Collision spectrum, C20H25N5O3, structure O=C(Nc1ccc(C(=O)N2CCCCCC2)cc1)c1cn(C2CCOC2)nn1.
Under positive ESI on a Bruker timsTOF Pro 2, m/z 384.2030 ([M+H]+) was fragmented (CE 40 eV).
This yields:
strong (>30%): 229.134 [C14H17N2O+] 245.129 [C14H17N2O2+] 130.029 [C8H4NO+] 229.098 [C13H13N2O2+] 257.093 120.045 [C7H6NO+] 187.051 [C10H7N2O2+] 146.024 [C8H4NO2+]
medium (5-30%): 159.056 [C9H7N2O+] 126.092 [C7H12NO+] 258.160 201.103 [C12H13N2O+]
